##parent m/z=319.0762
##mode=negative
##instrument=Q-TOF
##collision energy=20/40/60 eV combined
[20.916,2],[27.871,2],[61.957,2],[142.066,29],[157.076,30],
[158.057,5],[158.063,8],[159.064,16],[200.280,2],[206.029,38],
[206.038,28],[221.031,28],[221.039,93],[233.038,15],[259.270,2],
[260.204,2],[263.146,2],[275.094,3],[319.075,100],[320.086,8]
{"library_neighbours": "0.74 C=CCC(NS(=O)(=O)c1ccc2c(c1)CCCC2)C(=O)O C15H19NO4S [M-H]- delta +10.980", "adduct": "[M-H]-", "formula": "C15H16N2O4S", "smiles": "Cc1cnc2c(S(=O)(=O)NC3CC(C(=O)O)C3)cccc2c1", "name": "3-(3-methylquinoline-8-sulfonamido)cyclobutane-1-carboxylic acid"}
